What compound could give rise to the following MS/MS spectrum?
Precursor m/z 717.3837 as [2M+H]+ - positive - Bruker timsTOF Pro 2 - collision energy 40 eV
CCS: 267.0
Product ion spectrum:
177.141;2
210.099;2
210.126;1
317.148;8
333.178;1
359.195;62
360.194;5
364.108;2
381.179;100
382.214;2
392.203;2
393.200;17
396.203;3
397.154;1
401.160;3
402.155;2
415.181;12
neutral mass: 358.1893
fragments: 359.195 C20H27N2O4+
formula: C20H26N2O4
smiles: c1c(C)ccc(C(C)C)c1OC(C)C(=O)N1CC(c2cc(CO)on2)C1
